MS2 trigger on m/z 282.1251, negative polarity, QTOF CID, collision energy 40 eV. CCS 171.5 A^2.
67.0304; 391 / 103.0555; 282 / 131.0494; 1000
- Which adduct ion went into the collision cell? [M-H]-
- Neutral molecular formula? C16H17N3O2
- Structure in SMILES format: Cc1c(C(=O)NC(C)Cn2ccnc2)oc2ccccc12
